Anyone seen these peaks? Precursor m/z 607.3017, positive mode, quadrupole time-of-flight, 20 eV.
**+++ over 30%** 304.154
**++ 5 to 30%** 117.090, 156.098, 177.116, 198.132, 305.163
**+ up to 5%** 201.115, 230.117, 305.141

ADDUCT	[2M+H]+
FORMULA	C17H21NO4
PRECURSOR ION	C34H43N2O8+
SMILES	COc1cccc(C2CC2C(=O)N2CCC(C)(C(=O)O)C2)c1
NAME	1-[2-(3-methoxyphenyl)cyclopropanecarbonyl]-3-methylpyrrolidine-3-carboxylic acid
